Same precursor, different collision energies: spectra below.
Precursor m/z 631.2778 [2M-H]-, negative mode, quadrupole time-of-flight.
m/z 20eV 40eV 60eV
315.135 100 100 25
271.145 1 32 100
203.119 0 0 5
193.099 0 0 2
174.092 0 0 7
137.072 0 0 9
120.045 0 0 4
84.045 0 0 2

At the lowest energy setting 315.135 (C17H19N2O4-) is the base peak; at the highest, 271.145 (C16H19N2O2-) is.
Fragments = 315.135 C17H19N2O4-; 271.145 C16H19N2O2-
Formula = C17H20N2O4
Smiles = O=C(O)c1ccc(C(=O)NC2CCN(C(=O)C3CC3)CC2)cc1
